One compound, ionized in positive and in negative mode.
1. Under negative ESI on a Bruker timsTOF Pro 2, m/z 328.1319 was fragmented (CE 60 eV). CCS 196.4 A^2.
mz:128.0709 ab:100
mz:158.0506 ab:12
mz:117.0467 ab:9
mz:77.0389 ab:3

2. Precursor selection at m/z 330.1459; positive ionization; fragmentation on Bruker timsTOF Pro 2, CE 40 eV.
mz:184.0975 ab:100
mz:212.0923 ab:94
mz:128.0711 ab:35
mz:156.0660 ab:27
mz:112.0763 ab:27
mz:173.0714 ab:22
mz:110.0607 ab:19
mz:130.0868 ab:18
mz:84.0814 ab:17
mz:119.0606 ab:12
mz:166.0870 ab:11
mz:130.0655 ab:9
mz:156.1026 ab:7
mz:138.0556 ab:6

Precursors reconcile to 329.1392 from 328.1319 as [M-H]-; 329.1386 from 330.1459 as [M+H]+.
1. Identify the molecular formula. C17H19N3O4
2. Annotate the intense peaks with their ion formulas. from the [M-H]- precursor, 158.0506 C9H6N2O-; 128.0709 C6H10NO2-; 117.0467 C7H5N2-; 77.0389 C6H5-
3. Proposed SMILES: O=C(O)C1CCN(C(=O)CCc2nc(-c3ccccc3)no2)CC1
